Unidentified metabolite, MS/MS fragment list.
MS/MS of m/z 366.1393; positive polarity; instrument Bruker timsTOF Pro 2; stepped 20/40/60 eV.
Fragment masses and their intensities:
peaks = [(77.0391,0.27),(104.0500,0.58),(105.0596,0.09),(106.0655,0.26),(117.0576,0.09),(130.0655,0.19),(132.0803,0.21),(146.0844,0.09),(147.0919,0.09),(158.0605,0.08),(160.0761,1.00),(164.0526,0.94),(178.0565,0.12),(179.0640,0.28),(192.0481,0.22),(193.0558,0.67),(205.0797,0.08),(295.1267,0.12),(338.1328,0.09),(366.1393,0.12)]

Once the [M+H]+ adduct is accounted for, M = 366.1393 - 1.0073 = 365.1320 Da.
The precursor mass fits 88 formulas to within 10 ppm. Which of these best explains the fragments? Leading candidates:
C16H20FN5O2S -0.4 ppm, 98%
C14H22F2N3O4P +1.2 ppm, 97%
C17H24N3O2PS -1.8 ppm, 98%
C11H21ClFN9S +1.9 ppm, 96%
C19H19N5OS +2.7 ppm, 98%
Tied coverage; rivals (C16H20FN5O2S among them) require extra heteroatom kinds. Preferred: C19H19N5OS, +2.7 ppm, RDBE 13.
Fragments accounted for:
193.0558 C8H9N4S+, loss of C11H11NO
164.0526 C9H10NS+, loss of C10H10N4O
160.0761 C10H10NO+, loss of C9H10N4S
104.0500 C7H6N+, loss of C12H14N4OS
77.0391 C6H5+, loss of C13H15N5OS; phenyl
Substructures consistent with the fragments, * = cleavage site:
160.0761 *C1CCN(c2ccccc2)C1=O
104.0500 *CN(*)c1ccccc1
77.0391 *c1ccccc1
Spectrum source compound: Cc1cc(C)cc(-n2nnnc2SC2CCN(c3ccccc3)C2=O)c1, C19H19N5OS.
